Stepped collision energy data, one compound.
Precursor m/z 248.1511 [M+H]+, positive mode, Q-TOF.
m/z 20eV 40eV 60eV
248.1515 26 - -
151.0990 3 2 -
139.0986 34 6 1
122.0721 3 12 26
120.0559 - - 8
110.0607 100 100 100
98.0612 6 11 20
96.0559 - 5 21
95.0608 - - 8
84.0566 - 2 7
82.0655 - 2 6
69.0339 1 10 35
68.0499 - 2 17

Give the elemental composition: C12H17N5O
What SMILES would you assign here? Cc1nc(CNC2CCc3ncnn3C2)oc1C
